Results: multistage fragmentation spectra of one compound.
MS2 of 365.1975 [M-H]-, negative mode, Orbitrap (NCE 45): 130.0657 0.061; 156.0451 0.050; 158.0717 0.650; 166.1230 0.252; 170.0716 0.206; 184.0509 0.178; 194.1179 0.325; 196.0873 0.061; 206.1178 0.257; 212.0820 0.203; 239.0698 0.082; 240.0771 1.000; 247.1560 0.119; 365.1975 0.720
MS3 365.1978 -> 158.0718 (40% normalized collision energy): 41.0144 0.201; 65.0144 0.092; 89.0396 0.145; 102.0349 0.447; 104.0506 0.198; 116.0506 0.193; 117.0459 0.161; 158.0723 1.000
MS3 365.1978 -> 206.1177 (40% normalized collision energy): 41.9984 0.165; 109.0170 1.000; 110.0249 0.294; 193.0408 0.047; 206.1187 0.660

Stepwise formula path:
C21H25N4O2- -(C12H17NO2)-> C9H8N3-
C21H25N4O2- -(C9H9N3)-> C12H16NO2-
FORMULA: C21H26N4O2
SMILES: CC1CCC(N2CC(C(=O)Nc3cn[nH]c3-c3ccccc3)CC2=O)CC1
